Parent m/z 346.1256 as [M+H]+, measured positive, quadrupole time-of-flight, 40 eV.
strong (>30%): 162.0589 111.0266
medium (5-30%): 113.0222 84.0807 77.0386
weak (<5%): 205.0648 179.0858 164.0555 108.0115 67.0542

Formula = C14H23N3O3S2
Smiles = CC(c1cccs1)N(C)C(=O)NC1CCCN(S(C)(=O)=O)C1
Name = 1-(1-methanesulfonylpiperidin-3-yl)-3-methyl-3-[1-(thiophen-2-yl)ethyl]urea
